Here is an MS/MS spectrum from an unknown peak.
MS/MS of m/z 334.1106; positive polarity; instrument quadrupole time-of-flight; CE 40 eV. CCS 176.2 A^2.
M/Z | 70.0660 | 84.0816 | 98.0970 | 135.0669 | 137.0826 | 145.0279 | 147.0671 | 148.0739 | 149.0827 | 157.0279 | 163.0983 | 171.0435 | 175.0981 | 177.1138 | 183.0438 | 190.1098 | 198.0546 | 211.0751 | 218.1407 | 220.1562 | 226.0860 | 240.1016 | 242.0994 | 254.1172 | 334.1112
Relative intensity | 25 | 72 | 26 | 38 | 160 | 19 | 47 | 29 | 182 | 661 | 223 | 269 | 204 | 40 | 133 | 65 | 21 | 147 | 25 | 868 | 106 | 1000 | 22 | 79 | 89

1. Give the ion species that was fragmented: [M+H]+
2. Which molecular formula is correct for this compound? C12H20ClN5O2S
3. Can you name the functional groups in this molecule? aniline nitrogen, sulfonamide, piperidine, pyrimidine, aryl chloride
4. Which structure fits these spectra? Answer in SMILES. CCN(C1CCN(c2ncnc(N)c2Cl)CC1)S(C)(=O)=O
5. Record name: N-[1-(6-amino-5-chloropyrimidin-4-yl)piperidin-4-yl]-N-ethylmethanesulfonamide
